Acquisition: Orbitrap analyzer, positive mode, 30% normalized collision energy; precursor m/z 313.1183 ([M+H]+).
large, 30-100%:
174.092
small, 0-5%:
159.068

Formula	C17H16N2O4
Fragments	174.092 C11H12NO+
Class	Indoles and derivatives / Indoles
Smiles	COc1ccc2[nH]cc(CCNC(=O)c3cc(=O)cco3)c2c1
Name	Piromelatine
